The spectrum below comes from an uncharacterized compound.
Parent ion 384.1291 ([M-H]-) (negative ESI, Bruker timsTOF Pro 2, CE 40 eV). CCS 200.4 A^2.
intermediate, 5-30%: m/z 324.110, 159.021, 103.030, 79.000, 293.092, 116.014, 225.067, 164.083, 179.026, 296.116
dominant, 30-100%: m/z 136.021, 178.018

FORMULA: C16H18F3N5O3
SMILES: COCc1nc2n(n1)CC(NC(=O)c1cccnc1OCC(F)(F)F)CC2
